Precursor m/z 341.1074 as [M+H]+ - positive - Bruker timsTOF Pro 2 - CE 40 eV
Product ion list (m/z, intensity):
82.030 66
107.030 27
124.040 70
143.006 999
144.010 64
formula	C16H18ClFN2O3
smiles	Cc1noc(C)c1C(=O)N(CCOC)Cc1ccc(F)cc1Cl
